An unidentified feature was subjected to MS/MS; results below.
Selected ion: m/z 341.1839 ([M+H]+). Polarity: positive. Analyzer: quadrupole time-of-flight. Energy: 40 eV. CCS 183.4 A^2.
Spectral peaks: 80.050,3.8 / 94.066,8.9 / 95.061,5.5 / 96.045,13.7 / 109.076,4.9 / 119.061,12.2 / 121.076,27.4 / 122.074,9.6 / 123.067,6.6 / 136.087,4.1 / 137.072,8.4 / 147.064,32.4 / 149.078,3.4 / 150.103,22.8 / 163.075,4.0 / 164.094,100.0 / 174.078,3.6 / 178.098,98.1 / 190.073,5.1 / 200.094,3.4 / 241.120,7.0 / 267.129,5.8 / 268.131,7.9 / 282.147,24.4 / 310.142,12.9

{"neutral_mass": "340.1760", "precursor_ion": "C16H21N8O+", "formula": "C16H20N8O", "rdbe": "11", "groups": "lactam; aniline nitrogen; pyrazole; pyrimidine", "smiles": "Cc1nc(NC2CC(=O)N(C)C2c2ccnn2C)c2cnn(C)c2n1"}
